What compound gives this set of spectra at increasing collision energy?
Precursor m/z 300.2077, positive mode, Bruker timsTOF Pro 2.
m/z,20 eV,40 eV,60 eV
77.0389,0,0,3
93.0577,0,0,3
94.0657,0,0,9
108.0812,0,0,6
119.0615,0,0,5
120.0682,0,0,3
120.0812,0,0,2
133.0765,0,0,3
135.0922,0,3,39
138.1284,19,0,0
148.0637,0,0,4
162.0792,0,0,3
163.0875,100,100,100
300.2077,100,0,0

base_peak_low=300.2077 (C18H26N3O+); base_peak_high=163.0875 (C9H11N2O+)
{"adduct": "[M+H]+", "fragments": "163.0875 C9H11N2O+, 138.1284 C9H16N+, 135.0922 C8H11N2+", "formula": "C18H25N3O", "smiles": "Cc1cc(C)c(NC(=O)N2C3CCC2CC2(CC2)C3)c(C)n1"}
